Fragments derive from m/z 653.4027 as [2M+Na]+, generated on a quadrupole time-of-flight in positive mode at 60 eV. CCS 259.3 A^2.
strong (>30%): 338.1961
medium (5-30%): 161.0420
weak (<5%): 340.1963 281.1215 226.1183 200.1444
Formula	C17H25N5O
Smiles	c1cccc(C(NC(=O)NCc2ncnn2C)C(C)(C)C)c1C
